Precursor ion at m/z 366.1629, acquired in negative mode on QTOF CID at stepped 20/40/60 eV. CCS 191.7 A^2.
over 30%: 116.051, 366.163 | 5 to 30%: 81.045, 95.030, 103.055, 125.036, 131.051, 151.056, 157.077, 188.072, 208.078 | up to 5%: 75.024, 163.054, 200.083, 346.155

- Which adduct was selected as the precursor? [M-H]-
- Formula, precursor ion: C21H21FN3O2-
- Key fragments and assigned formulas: 208.078 C11H11FNO2-; 151.056 C9H8FO-; 131.051 C9H7O-
- Which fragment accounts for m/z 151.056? C9H8FO-
- Top-ranked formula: C21H22FN3O2
- Propose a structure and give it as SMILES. c1ccccc1-n1nc(C(=O)NCC(CO)Cc2ccccc2F)cc1C
- Substance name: N-{2-[(2-fluorophenyl)methyl]-3-hydroxypropyl}-5-methyl-1-phenyl-1H-pyrazole-3-carboxamide
